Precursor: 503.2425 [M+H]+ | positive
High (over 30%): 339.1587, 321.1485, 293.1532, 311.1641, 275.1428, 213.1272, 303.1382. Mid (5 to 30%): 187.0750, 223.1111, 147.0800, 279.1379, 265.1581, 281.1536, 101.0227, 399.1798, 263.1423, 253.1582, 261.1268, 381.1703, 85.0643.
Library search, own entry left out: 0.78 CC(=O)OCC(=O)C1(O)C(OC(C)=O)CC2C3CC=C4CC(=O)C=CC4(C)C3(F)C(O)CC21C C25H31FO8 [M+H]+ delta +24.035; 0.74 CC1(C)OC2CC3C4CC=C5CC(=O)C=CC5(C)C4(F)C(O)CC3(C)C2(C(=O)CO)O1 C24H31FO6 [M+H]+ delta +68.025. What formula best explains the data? C28H35FO7. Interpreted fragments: 339.1587 C21H23O4+, 321.1485 C21H21O3+, 311.1641 C20H23O3+, 279.1379 C19H19O2+, 223.1111 C16H15O+, 213.1272 C15H17O+, 187.0750 C12H11O2+, 147.0800 C10H11O+. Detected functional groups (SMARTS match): ester, ketone, alcohol, steroid-type tetracycle. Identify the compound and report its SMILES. CC(=O)OCC(=O)C12OC3(CCCC3)OC1CC1C3CCC4=CC(=O)C=CC4(C)C3(F)C(O)CC12C. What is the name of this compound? amcinonide. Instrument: Orbitrap ID-X. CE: NCE 20%.
